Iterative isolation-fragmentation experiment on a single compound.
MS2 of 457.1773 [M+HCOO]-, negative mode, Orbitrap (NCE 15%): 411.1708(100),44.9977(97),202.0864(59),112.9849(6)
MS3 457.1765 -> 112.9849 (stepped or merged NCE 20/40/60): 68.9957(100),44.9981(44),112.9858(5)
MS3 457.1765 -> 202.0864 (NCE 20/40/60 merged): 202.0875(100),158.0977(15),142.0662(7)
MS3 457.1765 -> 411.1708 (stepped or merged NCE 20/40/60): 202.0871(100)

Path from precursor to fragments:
C27H25N2O5- -(C15H13NO3)-> C12H12NO2-
C27H25N2O5- -(CH2O2)-> C26H23N2O3-
Which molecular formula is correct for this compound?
C26H24N2O3
In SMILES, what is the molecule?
O=C1OC2(CCN(C(=O)NC(c3ccccc3)c3ccccc3)CC2)c2ccccc21
